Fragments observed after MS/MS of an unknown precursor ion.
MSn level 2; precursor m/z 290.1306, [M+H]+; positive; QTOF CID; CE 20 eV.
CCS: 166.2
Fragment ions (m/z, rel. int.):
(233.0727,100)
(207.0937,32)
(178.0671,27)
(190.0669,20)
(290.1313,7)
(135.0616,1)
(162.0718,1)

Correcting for [M+H]+, the parent compound comes out at 290.1306 - 1.0073 = 289.1233 Da.
Accurate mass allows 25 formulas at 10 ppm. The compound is C15H16FN3O2 (+2.3 ppm, 9 rings plus double bonds).
Explained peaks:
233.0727 C12H10FN2O2+, loss of C3H7N
207.0937 C11H12FN2O+, loss of C4H5NO
190.0669 C11H9FNO+, loss of C4H8N2O
178.0671 C10H9FNO+, loss of C5H8N2O
Suggested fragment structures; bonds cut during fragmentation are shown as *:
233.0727 *C(=O)NCCc1coc(-c2ccc(F)cc2)n1
207.0937 *NCCc1coc(-c2ccc(F)cc2)n1
190.0669 *CCc1coc(-c2ccc(F)cc2)n1
178.0671 *Cc1coc(-c2ccc(F)cc2)n1
Best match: O=C(NCCc1coc(-c2ccc(F)cc2)n1)NC1CC1 [C15H16FN3O2]
